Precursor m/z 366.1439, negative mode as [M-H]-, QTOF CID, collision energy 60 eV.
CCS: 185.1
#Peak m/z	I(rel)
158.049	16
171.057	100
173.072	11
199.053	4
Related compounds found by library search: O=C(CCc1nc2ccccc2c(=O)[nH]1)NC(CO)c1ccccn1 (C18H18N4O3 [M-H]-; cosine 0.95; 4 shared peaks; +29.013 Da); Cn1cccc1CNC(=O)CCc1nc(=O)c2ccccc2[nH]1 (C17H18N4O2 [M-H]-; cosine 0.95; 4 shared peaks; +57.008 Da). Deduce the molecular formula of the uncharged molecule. C18H20F3N3O2. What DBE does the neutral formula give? 9. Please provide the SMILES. O=C(CCc1nc2ccccc2c(=O)[nH]1)NC1CCCC(C(F)(F)F)C1.
